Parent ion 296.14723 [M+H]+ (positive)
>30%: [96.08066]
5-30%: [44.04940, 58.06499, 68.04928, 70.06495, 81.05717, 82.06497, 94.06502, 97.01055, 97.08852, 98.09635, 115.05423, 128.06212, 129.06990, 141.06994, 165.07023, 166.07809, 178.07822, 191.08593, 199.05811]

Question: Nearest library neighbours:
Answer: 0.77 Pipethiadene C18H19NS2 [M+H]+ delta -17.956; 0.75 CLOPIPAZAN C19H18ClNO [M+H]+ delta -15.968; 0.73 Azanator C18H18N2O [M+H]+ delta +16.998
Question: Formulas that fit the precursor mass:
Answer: C13H20F3NO3 (+1.4 ppm), C19H21NS (+1.6 ppm), C16H22FNOS (-2.2 ppm), C9H22N5O4P (-3.3 ppm), C10H22ClN5O3 (-3.9 ppm); 9 CHNOPSFCl formulas within 5 ppm
Question: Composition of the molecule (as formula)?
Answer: C19H21NS
Question: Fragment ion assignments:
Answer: 96.08066 C6H10N+, 82.06497 C5H8N+, 58.06499 C3H8N+
Question: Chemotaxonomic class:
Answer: Organoheterocyclic compounds / Cycloheptathiophenes
Question: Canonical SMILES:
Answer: CN1CCC(=C2c3ccccc3CCc3sccc32)CC1
Question: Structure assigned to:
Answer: Pizotifen
Question: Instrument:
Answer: Orbitrap ID-X
Question: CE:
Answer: 60% (normalized)
